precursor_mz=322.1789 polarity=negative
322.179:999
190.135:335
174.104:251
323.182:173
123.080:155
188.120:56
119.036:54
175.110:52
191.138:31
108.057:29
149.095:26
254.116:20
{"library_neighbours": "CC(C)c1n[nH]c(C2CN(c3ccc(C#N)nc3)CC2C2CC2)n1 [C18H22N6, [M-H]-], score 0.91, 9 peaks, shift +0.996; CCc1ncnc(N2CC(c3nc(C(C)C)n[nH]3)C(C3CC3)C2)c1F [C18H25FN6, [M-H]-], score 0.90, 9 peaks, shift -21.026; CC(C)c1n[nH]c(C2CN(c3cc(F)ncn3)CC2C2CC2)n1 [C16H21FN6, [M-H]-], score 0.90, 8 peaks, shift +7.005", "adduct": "[M-H]-", "candidate_formulas": "C15H30ClNO4 (-0.5 ppm), C17H21N7 (+1.0 ppm), C16H25F4NO (-3.3 ppm), C13H29N3O4S (-5.3 ppm), C12H27FN5O2P (-7.6 ppm); 24 CHNOPSFCl formulas within 10 ppm", "formula": "C17H21N7", "fragments": "190.135 C11H16N3-, 174.104 C10H12N3-, 123.080 C6H9N3-", "rdbe": "11", "groups": "nitrile; pyrrolidine", "name": "3-[(3R,4R)-3-cyclopropyl-4-[3-(propan-2-yl)-1H-1,2,4-triazol-5-yl]pyrrolidin-1-yl]pyrazine-2-carbonitrile", "smiles": "C1C(c2nc(C(C)C)n[nH]2)C(C2CC2)CN1c1nccnc1C#N", "instrument": "Bruker timsTOF Pro 2", "collision_energy": "20/40/60 eV combined", "ccs": "184.7"}
